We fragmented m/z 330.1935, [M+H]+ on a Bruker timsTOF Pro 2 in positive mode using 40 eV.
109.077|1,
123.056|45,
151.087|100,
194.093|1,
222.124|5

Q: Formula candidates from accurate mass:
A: C16H28ClN3O2 (-2.4 ppm), C17H23N5O2 (+3.2 ppm), C11H25F2N5O4 (-3.8 ppm), C16H27NO6 (+7.2 ppm), C14H29F2NO3S (+7.9 ppm); 25 CHNOPSFCl formulas within 10 ppm
Q: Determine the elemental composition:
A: C17H23N5O2
Q: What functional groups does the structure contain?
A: amide; pyridine; pyrazole
Q: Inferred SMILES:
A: CCn1nc(C)c(C(=O)N(C)CC(=O)Nc2cc(C)ccn2)c1C
